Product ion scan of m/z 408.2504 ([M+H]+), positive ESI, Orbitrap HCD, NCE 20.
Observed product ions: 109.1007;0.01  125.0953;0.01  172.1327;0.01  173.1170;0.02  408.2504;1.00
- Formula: C22H29N7O
- What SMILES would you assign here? Cc1cc(N2CCOCC2)ccc1Nc1nc(NC2CCCCC2)c2[nH]cnc2n1
